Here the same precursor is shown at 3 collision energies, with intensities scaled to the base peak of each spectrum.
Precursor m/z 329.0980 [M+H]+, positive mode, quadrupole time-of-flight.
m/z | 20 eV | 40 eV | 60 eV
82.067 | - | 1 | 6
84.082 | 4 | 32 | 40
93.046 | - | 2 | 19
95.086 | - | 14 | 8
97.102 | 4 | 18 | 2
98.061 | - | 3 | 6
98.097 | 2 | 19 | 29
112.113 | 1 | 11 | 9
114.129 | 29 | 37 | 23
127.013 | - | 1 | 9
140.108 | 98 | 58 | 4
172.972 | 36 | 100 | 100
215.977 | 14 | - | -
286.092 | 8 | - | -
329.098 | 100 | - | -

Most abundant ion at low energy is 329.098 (C13H22BrN4O+); at high energy it is 172.972 (C5H6BrN2+).
MS2 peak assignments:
215.977 C6H7BrN3O+; 172.972 C5H6BrN2+; 140.108 C8H14NO+; 114.129 C7H16N+; 112.113 C7H14N+; 98.097 C6H12N+; 97.102 C7H13+; 95.086 C7H11+
Which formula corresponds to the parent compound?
C13H21BrN4O
2D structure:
CC1CCCN(C(=O)NCc2nn(C)cc2Br)CC1
Exam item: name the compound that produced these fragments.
N-[(4-bromo-1-methyl-1H-pyrazol-3-yl)methyl]-4-methylazepane-1-carboxamide
